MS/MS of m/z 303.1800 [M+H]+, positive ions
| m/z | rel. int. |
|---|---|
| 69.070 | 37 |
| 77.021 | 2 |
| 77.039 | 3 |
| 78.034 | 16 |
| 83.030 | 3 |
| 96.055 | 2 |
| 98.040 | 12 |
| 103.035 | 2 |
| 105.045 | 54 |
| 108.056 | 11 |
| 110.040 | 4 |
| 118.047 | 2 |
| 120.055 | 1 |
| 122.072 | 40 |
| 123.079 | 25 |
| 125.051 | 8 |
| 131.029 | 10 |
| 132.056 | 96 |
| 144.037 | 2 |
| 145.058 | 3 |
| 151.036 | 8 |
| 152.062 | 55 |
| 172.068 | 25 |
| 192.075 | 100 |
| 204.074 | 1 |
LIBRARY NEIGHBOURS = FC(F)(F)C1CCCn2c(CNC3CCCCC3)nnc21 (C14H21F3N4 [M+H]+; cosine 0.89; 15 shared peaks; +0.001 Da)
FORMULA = C14H21F3N4
FRAGMENTS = 192.075 C7H9F3N3+; 152.062 C7H7FN3+; 132.056 C7H6N3+
SMILES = FC(F)(F)C1CCCn2c(CN(C)CC=C(C)C)nnc21
INSTRUMENT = Bruker timsTOF Pro 2
COLLISION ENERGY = 60 eV
CCS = 166.9
